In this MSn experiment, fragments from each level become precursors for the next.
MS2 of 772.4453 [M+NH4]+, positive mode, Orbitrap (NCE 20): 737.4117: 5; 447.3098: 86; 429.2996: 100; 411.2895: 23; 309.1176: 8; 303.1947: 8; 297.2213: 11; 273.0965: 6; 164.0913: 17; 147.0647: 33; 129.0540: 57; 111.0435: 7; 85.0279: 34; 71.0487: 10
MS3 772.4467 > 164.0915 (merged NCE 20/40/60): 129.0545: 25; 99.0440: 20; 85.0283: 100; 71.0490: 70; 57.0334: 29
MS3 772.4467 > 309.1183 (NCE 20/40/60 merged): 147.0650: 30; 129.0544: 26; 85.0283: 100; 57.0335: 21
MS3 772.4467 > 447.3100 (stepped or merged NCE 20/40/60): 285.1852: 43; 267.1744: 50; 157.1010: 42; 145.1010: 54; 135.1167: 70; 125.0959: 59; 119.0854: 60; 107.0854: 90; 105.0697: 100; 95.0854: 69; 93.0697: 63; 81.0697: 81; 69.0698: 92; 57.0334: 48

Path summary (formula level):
C39H66NO14+ -(C27H45NO5)-> C12H21O9+
C39H66NO14+ -(C12H23NO9)-> C27H43O5+
What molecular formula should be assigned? C39H62O14. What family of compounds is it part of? Steroids and steroid derivatives. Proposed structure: CC1CCC2(OC1)OC1CC3C4CC(=O)C5CC(OC6OC(CO)C(O)C(O)C6OC6OC(C)C(O)C(O)C6O)CCC5(C)C4CCC3(C)C1(O)C2C. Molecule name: 25(R)-3.
